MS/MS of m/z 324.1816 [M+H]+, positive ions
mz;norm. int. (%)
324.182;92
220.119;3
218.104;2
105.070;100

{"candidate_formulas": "C14H26FNO6 (-0.3 ppm), C18H21N5O (-0.9 ppm), C13H21F4N5 (+3.1 ppm), C17H25NO5 (+3.3 ppm), C15H22FN5O2 (-4.4 ppm); 11 CHNOPSFCl formulas within 5 ppm", "formula": "C18H21N5O", "smiles": "Cc1ccccc1Cn1nc(C)c(NC(=O)c2ccn(C)n2)c1C", "instrument": "Orbitrap ID-X", "collision_energy": "20% (normalized)"}
